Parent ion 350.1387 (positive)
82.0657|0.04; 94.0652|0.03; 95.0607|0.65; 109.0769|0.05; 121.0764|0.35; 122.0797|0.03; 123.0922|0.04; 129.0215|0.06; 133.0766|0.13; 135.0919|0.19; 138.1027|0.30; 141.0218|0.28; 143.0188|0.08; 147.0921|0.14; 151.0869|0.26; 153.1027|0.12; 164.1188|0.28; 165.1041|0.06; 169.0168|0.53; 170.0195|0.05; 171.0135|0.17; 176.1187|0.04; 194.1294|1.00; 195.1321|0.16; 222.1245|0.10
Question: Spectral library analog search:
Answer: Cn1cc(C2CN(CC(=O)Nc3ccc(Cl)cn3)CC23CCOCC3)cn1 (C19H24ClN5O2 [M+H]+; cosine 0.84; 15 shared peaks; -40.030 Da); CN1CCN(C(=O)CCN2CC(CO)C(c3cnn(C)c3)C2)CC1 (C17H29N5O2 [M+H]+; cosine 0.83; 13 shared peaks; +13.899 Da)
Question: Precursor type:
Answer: [M+H]+
Question: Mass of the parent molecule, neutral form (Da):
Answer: 349.1306
Question: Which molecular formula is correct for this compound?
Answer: C16H20ClN5O2
Question: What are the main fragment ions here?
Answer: 194.1294 C10H16N3O+; 169.0168 C7H6ClN2O+; 95.0607 C5H7N2+
Question: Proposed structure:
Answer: C1C(c2cnn(C)c2)C(CO)CN1CC(=O)Nc1ccc(Cl)cn1
Question: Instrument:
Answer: Bruker timsTOF Pro 2
Question: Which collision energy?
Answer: 40 eV
Question: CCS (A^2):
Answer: 188.3
